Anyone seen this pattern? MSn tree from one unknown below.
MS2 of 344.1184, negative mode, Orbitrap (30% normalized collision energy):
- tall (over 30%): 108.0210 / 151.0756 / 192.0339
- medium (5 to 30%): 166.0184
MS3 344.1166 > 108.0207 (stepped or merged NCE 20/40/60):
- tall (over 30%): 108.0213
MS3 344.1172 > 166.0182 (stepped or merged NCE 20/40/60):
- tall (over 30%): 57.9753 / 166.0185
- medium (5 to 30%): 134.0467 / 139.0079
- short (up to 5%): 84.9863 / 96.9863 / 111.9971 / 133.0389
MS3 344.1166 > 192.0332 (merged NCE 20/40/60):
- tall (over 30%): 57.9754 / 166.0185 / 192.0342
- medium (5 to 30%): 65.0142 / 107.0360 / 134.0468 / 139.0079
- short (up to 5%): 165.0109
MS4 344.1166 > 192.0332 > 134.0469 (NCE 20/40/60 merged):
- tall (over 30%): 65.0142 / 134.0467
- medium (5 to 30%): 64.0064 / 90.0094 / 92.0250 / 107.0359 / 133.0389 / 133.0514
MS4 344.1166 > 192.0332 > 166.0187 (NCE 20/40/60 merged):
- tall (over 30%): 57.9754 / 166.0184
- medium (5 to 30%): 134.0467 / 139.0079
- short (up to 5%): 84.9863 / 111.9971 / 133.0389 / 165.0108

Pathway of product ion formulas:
C16H18N5O2S- -(C11H14O2)-> C5H4N5S-
Give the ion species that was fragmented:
[M-H]-
Provide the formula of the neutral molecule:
C16H19N5O2S
Chemical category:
Organoheterocyclic compounds > Imidazopyrimidines > Purines and purine derivatives
Translate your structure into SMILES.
CCCOc1ccc(OCCSc2nc3ncnc(N)c3[nH]2)cc1
